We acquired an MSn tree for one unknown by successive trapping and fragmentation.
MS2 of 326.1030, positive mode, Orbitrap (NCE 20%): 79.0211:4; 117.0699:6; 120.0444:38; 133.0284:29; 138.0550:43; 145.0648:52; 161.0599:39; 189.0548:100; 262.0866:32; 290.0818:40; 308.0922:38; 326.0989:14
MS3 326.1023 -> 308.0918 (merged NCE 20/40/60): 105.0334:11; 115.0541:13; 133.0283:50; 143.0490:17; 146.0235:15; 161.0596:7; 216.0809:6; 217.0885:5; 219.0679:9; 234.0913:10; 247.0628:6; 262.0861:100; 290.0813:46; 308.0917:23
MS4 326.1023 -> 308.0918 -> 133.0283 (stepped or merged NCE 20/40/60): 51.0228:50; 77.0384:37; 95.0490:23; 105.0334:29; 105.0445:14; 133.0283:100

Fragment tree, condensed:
C18H16NO5+ -(H2O)-> C18H14NO4+ -(C10H9NO2)-> C8H5O2+
Adduct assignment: [M+H]+. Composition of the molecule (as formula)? C18H15NO5. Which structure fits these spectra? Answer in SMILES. CC1(C(=O)Nc2ccccc2C(=O)O)Cc2ccccc2C(=O)O1.
